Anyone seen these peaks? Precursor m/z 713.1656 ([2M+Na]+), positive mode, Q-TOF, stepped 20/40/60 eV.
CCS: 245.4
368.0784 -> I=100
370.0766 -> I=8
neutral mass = 345.0880
formula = C17H16ClN3O3
